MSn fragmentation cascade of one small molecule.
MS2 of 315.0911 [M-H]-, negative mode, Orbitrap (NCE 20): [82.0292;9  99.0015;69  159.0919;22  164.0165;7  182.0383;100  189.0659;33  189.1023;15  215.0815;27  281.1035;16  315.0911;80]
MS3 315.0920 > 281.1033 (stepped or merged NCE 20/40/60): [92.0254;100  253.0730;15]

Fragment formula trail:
C15H15N4O2S- -(H2S)-> C15H13N4O2-
1. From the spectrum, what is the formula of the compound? C15H16N4O2S
2. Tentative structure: Cc1ccccc1NC(=O)N1CCN(c2nccs2)C(=O)C1
3. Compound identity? N-(2-methylphenyl)-3-oxo-4-(1,3-thiazol-2-yl)piperazine-1-carboxamide
